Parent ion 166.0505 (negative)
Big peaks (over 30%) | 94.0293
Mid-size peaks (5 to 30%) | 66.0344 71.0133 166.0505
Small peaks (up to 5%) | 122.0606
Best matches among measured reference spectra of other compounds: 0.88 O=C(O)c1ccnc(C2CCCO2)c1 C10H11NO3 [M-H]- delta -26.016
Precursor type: [M-H]-
Calculate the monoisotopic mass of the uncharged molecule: 167.0582
Possible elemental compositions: C6H11F2NS (-1.5 ppm), C8H9NO3 (-2.8 ppm)
Empirical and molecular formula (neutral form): C8H9NO3
Unsaturation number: 5
Substructures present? carboxylic acid, pyridine
Molecular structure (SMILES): CC(Oc1cccnc1)C(=O)O
Any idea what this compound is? 2-(pyridin-3-yloxy)propanoic acid
MS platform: Orbitrap ID-X
Energy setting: NCE 15/20/60 merged
